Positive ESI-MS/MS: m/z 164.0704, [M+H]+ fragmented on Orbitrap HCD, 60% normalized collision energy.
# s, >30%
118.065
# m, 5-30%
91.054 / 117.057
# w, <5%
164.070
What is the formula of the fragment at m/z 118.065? C8H8N+. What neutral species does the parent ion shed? CH2O2 (formic acid (or H2O + CO)) to 118.065. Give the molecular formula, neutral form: C9H9NO2. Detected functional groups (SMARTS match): carboxylic acid, pyridine. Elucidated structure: O=C(O)C1Cc2cccnc2C1.
